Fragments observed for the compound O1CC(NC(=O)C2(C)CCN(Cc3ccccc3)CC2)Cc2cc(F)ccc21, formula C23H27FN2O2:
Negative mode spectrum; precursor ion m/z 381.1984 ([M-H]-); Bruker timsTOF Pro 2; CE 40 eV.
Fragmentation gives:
msms = [(381.196,0.03),(340.172,0.03),(257.166,0.69),(231.150,1.00),(230.153,0.04),(137.042,0.15),(111.025,0.03)]
